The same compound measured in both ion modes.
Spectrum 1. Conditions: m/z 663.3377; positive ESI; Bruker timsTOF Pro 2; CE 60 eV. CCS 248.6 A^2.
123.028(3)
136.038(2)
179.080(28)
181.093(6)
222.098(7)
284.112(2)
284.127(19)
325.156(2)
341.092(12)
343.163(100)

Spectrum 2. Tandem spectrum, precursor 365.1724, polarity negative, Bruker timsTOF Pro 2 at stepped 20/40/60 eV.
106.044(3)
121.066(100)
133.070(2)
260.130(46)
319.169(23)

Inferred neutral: 320.1742 from 663.3377 as [2M+Na]+; 320.1742 from 365.1724 as [M+HCOO]-
Which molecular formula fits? C17H24N2O4. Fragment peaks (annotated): from the [2M+Na]+ precursor, 343.163 C17H24N2NaO4+, 284.127 C15H19NNaO3+, 179.080 C7H12N2NaO2+. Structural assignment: N1(C(=O)COc2ccc(CC)cc2)CCCC(O)(CC(N)=O)C1. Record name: 2-{1-[2-(4-ethylphenoxy)acetyl]-3-hydroxypiperidin-3-yl}acetamide.
